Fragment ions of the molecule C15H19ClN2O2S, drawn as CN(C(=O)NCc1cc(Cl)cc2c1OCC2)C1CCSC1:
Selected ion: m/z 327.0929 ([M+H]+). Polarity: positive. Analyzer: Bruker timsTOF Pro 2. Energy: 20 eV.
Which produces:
87.027 30
118.069 100
144.048 7
167.027 26
327.093 9
CCS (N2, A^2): 173.4
